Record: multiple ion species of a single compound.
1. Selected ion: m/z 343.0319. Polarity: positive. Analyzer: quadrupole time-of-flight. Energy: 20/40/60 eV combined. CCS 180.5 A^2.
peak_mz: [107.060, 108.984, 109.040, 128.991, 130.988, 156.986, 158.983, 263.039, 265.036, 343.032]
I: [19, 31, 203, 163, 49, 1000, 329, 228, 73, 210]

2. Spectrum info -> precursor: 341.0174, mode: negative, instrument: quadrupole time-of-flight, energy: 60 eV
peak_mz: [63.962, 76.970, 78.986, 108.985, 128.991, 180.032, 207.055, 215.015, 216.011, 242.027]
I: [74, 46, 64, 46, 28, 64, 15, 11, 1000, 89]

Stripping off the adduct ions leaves 342.0246 from 343.0319 as [M+H]+; 342.0247 from 341.0174 as [M-H]-.
Formula	C14H12ClFN2O3S
Fragments	from the [M-H]- precursor, 108.985 C6H2Cl-; 78.986 CH3O2S-; 76.970 CHO2S-; 63.962 O2S-
Smiles	CS(=O)(=O)Nc1ccc(NC(=O)c2ccc(Cl)cc2F)cc1
